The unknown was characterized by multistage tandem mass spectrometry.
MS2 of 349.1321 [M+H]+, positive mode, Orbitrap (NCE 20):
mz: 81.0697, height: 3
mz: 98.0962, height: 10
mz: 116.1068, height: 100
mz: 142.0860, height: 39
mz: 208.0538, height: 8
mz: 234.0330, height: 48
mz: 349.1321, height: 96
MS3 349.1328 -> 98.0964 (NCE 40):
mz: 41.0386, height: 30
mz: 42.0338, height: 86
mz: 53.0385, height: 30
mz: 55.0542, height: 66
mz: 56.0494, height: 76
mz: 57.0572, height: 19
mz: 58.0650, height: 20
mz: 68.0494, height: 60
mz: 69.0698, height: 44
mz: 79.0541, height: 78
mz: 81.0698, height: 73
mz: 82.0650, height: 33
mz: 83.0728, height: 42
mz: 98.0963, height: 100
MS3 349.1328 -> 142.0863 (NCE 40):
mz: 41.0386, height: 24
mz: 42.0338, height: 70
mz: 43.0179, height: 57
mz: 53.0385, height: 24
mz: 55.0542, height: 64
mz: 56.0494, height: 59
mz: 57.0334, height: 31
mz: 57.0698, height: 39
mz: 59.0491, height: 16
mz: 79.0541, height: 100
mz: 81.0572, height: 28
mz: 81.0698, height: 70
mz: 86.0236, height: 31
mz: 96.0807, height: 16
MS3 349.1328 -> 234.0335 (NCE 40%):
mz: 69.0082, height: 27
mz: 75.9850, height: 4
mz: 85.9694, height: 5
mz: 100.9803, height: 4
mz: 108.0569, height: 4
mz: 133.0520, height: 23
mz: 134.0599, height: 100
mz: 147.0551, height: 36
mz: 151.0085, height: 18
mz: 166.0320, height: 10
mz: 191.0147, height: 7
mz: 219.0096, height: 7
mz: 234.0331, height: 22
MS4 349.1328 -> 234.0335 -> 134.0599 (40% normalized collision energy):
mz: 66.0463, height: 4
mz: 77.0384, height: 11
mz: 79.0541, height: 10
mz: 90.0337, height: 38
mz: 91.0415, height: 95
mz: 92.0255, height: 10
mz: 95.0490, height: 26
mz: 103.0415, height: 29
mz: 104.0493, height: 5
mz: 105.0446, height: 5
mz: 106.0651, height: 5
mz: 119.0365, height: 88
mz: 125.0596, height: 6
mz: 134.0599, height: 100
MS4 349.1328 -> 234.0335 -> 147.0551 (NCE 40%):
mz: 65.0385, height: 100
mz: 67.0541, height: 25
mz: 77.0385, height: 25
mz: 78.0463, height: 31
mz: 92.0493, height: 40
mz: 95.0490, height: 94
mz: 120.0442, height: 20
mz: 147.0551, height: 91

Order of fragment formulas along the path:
C16H21N4O3S+ -(C10H9N3O3S)-> C6H12N+
C16H21N4O3S+ -(C9H9N3OS)-> C7H12NO2+
C16H21N4O3S+ -(C6H13NO)-> C10H8N3O2S+
{"formula": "C16H20N4O3S", "smiles": "CC1(C)CN(C(=O)Nc2nnc(-c3ccc(OC)cc3)s2)CC1O"}
